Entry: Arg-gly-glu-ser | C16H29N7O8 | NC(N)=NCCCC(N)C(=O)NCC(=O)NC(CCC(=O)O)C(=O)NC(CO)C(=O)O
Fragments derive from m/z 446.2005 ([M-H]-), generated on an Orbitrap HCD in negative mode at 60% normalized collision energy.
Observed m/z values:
ProductMz	128.035	153.067	141.067	74.024	131.082	144.114	130.098	82.030	185.057	104.035	170.093	127.088
Int.	100	34	28	26	23	13	13	12	11	11	9	8
ion	C5H6NO3-	C7H9N2O2-	C6H9N2O2-	C2H4NO2-	C5H11N2O2-	C6H14N3O-	C5H12N3O-	C4H4NO-	C7H9N2O4-	C3H6NO3-	C7H12N3O2-	C6H11N2O-
